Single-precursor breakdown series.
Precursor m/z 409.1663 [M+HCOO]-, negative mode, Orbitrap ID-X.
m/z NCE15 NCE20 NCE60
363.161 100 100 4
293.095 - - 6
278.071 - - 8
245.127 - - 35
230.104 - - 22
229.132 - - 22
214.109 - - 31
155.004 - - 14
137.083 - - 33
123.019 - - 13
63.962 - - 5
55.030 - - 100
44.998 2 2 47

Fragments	363.161 C16H23N6O2S-, 137.083 C6H9N4-
Formula	C16H24N6O2S
Smiles	n1cc(S(=O)(=O)N2CCCC2)ccc1NCc1nnc(C(C)C)n1C
Name	N-{[4-methyl-5-(propan-2-yl)-4H-1,2,4-triazol-3-yl]methyl}-5-(pyrrolidine-1-sulfonyl)pyridin-2-amine
